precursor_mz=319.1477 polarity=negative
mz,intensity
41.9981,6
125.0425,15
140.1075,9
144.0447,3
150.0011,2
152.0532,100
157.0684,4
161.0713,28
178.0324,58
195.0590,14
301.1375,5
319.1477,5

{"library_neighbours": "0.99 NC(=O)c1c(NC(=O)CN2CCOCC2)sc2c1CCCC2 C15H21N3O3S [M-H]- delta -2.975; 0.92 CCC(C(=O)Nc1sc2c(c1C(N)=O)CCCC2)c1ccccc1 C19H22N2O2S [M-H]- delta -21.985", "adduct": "[M-H]-", "formula": "C17H24N2O2S", "fragments": "195.0590 C9H11N2OS-; 178.0324 C9H8NOS-; 152.0532 C8H10NS-", "smiles": "NC(=O)c1c(NC(=O)CCC2CCCC2)sc2c1CCCC2", "instrument": "Orbitrap ID-X", "collision_energy": "NCE 45"}
